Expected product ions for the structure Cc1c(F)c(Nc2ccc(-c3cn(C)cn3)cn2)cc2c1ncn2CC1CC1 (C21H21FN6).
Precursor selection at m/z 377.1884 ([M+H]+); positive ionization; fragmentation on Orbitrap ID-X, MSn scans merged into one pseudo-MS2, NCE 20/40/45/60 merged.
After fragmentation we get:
288.112	17	C16H12N6+
301.120	13	C17H13N6+
302.128	32	C17H14N6+
303.135	69	C17H15N6+
315.135	29	C18H15N6+
323.142	20	C17H16FN6+
357.182	24	C21H21N6+
377.188	100	C21H22FN6+
